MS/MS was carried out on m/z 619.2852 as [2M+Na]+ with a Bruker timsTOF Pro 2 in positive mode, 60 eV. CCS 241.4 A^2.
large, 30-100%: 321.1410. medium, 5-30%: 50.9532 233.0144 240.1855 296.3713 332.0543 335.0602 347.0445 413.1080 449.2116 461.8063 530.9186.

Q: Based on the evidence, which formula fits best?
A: C18H19FN2O
Q: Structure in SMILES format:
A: O=C(CCc1ccc2ccccc2n1)N1CC2C(CF)C2C1
Q: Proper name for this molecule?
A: 1-[(1R,5S,6R)-6-(fluoromethyl)-3-azabicyclo[3.1.0]hexan-3-yl]-3-(quinolin-2-yl)propan-1-one
